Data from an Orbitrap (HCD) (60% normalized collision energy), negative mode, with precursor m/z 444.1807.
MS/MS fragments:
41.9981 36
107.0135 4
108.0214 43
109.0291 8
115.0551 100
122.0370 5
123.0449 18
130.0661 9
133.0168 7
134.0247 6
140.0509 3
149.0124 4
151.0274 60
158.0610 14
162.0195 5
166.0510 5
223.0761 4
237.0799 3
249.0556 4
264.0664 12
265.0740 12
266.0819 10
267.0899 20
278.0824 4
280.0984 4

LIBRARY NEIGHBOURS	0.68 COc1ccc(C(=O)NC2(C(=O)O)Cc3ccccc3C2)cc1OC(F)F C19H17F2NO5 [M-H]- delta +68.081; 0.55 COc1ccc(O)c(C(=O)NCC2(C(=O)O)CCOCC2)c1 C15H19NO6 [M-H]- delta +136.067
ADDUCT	[M-H]-
NEUTRAL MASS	445.1889
CANDIDATE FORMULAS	C25H29F2NO2S (-1.6 ppm), C18H26F3N7OS (+1.8 ppm), C27H27NO5 (-2.1 ppm), C17H31ClF3N5OS (-2.3 ppm), C20H24F5N5O (-4.8 ppm); 80 CHNOPSFCl formulas within 5 ppm
FORMULA	C27H27NO5
GROUPS	carboxylic acid; amide; methoxy; benzene ring
SMILES	COc1ccc(C(=O)NC2(C(=O)O)Cc3ccccc3C2)cc1OCCc1cccc(C)c1
